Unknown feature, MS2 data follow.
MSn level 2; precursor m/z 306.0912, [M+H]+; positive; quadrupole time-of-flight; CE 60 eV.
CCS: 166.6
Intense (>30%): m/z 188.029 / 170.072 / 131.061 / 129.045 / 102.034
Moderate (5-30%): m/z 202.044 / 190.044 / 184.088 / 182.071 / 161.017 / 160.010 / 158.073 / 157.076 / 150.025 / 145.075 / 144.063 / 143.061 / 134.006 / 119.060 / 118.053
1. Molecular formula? C14H15N3O3S
2. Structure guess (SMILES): C1CN(c2nc3ccccc3nc2SCC(=O)O)CCO1
